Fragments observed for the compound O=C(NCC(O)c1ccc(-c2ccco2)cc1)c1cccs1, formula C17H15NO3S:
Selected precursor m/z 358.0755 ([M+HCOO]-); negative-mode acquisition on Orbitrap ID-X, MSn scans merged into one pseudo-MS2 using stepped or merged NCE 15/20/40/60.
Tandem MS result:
41.9983;73% CNO-|44.9978;29%|82.9960;53% C4H3S-|84.0090;8% C3H2NO2-|143.0502;11% C10H7O-|168.0124;13% C7H6NO2S-|173.0607;4% C11H9O2-|200.0715;50% C12H10NO2-|228.0663;56% C13H10NO3-|312.0695;100% C17H14NO3S-
